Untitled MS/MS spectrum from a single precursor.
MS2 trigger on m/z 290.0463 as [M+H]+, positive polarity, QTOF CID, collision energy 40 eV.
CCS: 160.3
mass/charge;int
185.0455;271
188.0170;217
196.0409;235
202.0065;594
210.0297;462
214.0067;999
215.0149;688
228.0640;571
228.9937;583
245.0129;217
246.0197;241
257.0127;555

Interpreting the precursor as [M+H]+ gives M = 290.0463 - 1.0073, i.e. 289.0390 Da.
We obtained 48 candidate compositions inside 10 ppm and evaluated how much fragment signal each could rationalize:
C7H16NO7PS +1.8 ppm, 96%
C12H10F3NO2S +2.0 ppm, 100%
C8H12N5O3PS -2.8 ppm, 100%
C10H7N7O2S +2.9 ppm, 100%
C12H8ClN5O2 +8.2 ppm, 96%
Fragment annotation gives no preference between C12H10F3NO2S and C10H7N7O2S; C12H10F3NO2S is the formula (+2.0 ppm, RDBE 7).
Main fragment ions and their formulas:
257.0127 C11H6F3NOS+, loss of CH5O
246.0197 C10H7F3NOS+, loss of C2H4O
245.0129 C10H6F3NOS+, loss of C2H5O
228.9937 C10H4F3OS+, loss of C2H7NO
188.0170 C10H6NOS+, loss of C2H5F3O
The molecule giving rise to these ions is COc1nsc(CO)c1-c1cccc(C(F)(F)F)c1 (C12H10F3NO2S).
